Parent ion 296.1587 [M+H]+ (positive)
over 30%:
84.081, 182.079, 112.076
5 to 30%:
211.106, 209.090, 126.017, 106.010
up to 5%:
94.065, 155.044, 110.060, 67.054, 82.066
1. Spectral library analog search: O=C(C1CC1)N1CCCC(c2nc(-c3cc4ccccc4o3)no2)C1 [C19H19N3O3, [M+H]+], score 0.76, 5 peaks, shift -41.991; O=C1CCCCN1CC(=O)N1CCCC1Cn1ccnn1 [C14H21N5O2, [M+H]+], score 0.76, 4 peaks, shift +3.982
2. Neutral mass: 295.1508
3. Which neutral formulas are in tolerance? C15H22FN3S (-1.4 ppm), C12H20F3N3O2 (+2.2 ppm), C9H21N5O6 (+7.6 ppm); 17 CHNOPSFCl formulas within 10 ppm
4. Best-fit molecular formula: C12H20F3N3O2
5. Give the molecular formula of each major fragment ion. 211.106 C8H14F3N2O+, 209.090 C8H12F3N2O+, 182.079 C7H11F3NO+, 126.017 C3H3F3NO+, 112.076 C6H10NO+, 106.010 C3H2F2NO+, 84.081 C5H10N+
6. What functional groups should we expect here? amide, urea, piperidine, trifluoromethyl
7. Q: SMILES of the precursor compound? CC(C)NC(=O)N1CCCC(C(=O)NCC(F)(F)F)C1
8. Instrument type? Bruker timsTOF Pro 2
9. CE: 40 eV
10. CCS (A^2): 162.7
